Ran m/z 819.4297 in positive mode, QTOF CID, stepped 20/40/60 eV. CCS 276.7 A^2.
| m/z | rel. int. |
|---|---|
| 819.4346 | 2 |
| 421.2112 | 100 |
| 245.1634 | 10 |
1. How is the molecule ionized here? [2M+Na]+
2. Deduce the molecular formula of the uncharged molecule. C23H30N2O4
3. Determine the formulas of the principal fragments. 245.1634 C13H22N2NaO+
4. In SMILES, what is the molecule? O=C(O)c1ccccc1CCC(=O)N1CCC2(CC1)CC2C(=O)N1CCCCC1
5. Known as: 2-{3-oxo-3-[1-(piperidine-1-carbonyl)-6-azaspiro[2.5]octan-6-yl]propyl}benzoic acid
